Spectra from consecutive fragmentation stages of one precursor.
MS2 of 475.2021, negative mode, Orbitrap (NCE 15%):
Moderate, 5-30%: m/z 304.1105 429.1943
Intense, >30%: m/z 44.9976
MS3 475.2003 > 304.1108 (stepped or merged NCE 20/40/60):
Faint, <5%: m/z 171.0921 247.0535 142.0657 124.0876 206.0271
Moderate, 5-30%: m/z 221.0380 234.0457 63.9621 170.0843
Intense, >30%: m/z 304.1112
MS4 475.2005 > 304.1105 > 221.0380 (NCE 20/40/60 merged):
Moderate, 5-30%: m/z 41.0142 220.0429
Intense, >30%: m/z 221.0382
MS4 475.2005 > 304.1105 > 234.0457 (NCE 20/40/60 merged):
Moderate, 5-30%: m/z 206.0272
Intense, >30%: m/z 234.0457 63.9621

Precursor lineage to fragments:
C23H31N4O5S- -(C8H13NO3)-> C15H18N3O2S-
Question: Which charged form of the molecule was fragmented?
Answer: [M+HCOO]-
Question: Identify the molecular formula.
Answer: C22H30N4O3S
Question: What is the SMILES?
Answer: CC1=C(c2ccccc2)S(=O)(=O)N=C1N1CCCN(C(=O)NC2CCCCC2)CC1
Question: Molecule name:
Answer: N-CYCLOHEXYL-4-(4-METHYL-1,1-DIOXIDO-5-PHENYL-3-ISOTHIAZOLYL)-1,4-DIAZEPANE-1-CARBOXAMIDE
